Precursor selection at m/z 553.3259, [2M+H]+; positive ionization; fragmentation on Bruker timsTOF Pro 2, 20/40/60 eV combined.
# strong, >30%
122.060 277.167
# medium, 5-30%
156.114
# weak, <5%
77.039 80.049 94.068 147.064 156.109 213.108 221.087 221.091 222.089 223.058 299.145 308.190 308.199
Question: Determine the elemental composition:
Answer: C14H20N4O2
Question: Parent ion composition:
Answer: C28H41N8O4+
Question: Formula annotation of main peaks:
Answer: 277.167 C14H21N4O2+, 156.114 C7H14N3O+, 122.060 C7H8NO+
Question: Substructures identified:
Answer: amide, urea, piperidine
Question: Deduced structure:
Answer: C12CN(C(=O)c3[nH]c(C)cc3C)CCC1N(C)C(=O)N2
